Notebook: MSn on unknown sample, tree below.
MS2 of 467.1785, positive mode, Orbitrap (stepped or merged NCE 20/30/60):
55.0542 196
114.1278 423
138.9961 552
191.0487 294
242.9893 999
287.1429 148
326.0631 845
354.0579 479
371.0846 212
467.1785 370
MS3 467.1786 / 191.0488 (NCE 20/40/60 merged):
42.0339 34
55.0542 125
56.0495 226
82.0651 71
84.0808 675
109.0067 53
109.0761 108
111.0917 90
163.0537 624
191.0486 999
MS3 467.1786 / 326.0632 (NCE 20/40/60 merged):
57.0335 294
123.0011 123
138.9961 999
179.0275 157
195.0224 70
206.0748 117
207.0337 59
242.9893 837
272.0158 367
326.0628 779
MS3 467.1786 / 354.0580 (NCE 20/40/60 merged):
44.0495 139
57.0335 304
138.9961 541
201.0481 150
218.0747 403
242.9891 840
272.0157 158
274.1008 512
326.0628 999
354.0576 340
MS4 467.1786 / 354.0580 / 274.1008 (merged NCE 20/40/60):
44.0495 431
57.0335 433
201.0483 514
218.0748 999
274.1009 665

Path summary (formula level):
C21H31N4O4S2+, minus C15H20N2OS gives C6H11N2O3S+
C21H31N4O4S2+, minus C7H15N gives C14H16N3O4S2+
Which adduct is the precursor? [M+H]+
Deduce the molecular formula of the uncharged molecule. C21H30N4O4S2
Structural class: Organoheterocyclic compounds > Piperidines > Piperidinecarboxylic acids and derivatives
Q: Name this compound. 1-{[4-(5-ETHYL-1,2,4-OXADIAZOL-3-YL)THIOPHEN-2-YL]SULFONYL}-N-(4-METHYLCYCLOHEXYL)PIPERIDINE-3-CARBOXAMIDE
Connectivity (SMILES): CCc1nc(-c2csc(S(=O)(=O)N3CCCC(C(=O)NC4CCC(C)CC4)C3)c2)no1
